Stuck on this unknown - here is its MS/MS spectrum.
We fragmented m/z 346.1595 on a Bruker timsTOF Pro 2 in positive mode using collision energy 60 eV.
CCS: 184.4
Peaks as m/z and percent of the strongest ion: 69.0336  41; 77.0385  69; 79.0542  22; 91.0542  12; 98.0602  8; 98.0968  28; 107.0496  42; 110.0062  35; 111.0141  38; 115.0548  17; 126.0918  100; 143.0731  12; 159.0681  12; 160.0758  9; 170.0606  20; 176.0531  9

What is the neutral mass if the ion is [M+H]+? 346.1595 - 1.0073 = 345.1522 Da.
Tolerance 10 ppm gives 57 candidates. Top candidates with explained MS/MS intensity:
C15H24FN3O3S -0.1 ppm, 96%
C16H28NO3PS -1.5 ppm, 96%
C18H23N3O2S +3.3 ppm, 100%
Scoring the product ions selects C18H23N3O2S (mass error +3.3 ppm, RDBE 9).
Peak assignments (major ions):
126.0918 C7H12NO+, loss of C11H12N2OS
111.0141 C5H5NS+, loss of C13H19N2O2
110.0062 C5H4NS+, loss of C13H20N2O2
107.0496 C7H7O+, loss of C11H17N3OS
98.0968 C6H12N+, loss of C12H12N2O2S
77.0385 C6H5+, loss of C12H19N3O2S; phenyl
69.0336 C4H5O+, loss of C14H19N3OS
This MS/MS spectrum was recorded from CC(CN1CCCC1=O)NCc1csc(COc2ccccc2)n1, which has the formula C18H23N3O2S.
